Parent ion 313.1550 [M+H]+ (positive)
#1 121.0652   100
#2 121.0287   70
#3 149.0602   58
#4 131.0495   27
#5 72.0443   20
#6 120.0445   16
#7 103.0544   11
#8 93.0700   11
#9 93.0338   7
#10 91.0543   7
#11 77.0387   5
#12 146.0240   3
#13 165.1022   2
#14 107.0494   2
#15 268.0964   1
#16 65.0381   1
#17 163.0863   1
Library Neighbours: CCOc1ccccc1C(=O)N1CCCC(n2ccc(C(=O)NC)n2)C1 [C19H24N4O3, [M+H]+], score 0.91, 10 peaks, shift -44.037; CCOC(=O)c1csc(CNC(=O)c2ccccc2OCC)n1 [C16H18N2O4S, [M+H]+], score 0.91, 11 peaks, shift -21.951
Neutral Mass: 312.1474
Candidate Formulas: C18H20N2O3 (+1.1 ppm), C10H24N4O5S (+3.1 ppm), C8H21FN8O2S (-4.8 ppm), C11H25FN4OS2 (+7.5 ppm), C13H26FO5P (-7.9 ppm); 37 CHNOPSFCl formulas within 10 ppm
Formula: C18H20N2O3
Groups: amide; benzene ring
Smiles: c1(C(=O)Nc2ccc(C(=O)N(C)C)cc2)ccccc1OCC
Instrument: Bruker timsTOF Pro 2
Collision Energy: 40 eV
Ccs: 180.0
